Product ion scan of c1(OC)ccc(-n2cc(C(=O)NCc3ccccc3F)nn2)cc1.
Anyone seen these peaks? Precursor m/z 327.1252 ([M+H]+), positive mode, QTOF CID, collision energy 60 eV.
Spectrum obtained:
strong (>30%): 109.045
medium (5-30%): 83.029 104.050 105.058 117.058 131.037 133.053
weak (<5%): 89.039 103.042 116.050 119.056 122.060 146.060 159.032 198.072 227.074
Ion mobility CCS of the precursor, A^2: 181.9
